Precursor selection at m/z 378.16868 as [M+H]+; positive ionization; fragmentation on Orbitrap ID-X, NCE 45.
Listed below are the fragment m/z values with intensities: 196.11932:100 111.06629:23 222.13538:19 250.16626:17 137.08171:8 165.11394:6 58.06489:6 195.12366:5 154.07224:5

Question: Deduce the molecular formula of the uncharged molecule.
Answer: C18H24ClN5O2
Question: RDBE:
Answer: 9
Question: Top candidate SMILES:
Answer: CC(C)NC(=O)c1nnc(N2CCC(Oc3ccccc3Cl)CC2)n1C
